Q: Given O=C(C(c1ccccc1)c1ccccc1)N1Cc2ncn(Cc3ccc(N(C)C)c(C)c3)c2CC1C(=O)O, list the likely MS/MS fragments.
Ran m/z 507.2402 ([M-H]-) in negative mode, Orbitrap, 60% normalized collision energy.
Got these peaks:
mz,intensity,formula
72.0087,100,C2H2NO2-
93.0454,3,C5H5N2-
117.0342,4,C8H5O-
120.0563,12,C6H6N3-
122.0719,4,C6H8N3-
165.0704,2,C13H9-
167.0861,34,C13H11-
196.0873,32,C12H10N3-
269.1761,3,C16H21N4-
313.1657,12,C17H21N4O2-
